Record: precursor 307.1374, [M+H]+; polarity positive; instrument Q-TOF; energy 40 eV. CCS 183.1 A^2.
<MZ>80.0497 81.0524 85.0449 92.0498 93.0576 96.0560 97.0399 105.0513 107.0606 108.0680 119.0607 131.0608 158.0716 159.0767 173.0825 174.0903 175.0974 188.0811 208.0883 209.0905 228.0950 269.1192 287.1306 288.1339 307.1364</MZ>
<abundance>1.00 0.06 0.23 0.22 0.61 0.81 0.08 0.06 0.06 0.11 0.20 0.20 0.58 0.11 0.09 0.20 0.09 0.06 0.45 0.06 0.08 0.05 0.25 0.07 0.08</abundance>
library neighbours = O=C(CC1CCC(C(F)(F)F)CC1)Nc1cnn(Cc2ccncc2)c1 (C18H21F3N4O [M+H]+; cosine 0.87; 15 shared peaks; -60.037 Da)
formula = C15H16F2N4O
fragments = 158.0716 C9H8N3+, 96.0560 C4H6N3+, 80.0497 C5H6N+
name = 3,3-difluoro-N-{1-[(pyridin-4-yl)methyl]-1H-pyrazol-4-yl}cyclopentane-1-carboxamide
smiles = O=C(Nc1cnn(Cc2ccncc2)c1)C1CCC(F)(F)C1
